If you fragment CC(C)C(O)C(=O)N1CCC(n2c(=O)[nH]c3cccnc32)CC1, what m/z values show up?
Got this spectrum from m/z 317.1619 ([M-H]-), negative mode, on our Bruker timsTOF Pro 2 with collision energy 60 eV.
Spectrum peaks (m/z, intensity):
106.0157,3 | 108.0284,3 | 132.0563,7 | 133.0273,25 | 134.0355,100 | 144.0560,10 | 146.0741,3 | 217.1094,5
Collision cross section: 192.4
